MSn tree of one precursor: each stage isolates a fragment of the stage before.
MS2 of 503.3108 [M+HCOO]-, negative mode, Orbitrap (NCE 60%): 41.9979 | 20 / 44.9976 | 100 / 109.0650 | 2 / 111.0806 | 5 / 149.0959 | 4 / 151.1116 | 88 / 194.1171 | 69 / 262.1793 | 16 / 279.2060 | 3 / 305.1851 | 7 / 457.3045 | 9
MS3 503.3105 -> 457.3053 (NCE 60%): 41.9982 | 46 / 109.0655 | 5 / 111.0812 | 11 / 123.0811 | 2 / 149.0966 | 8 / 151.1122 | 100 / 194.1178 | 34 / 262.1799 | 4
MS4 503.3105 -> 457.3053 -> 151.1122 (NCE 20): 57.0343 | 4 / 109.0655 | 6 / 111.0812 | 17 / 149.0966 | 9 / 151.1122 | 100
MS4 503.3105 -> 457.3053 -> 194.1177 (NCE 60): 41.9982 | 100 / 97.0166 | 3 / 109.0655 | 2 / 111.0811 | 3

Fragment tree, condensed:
C28H43N2O6- -(CH2O2)-> C27H41N2O4- -(C17H26N2O3)-> C10H15O-
C28H43N2O6- -(CH2O2)-> C27H41N2O4- -(C16H25NO2)-> C11H16NO2-
{"formula": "C27H42N2O4", "class": "Monoterpenoids", "smiles": "CC12CCC(C(=O)NCCCCCNC(=O)C34CCC(C)(C(=O)C3)C4(C)C)(CC1=O)C2(C)C"}
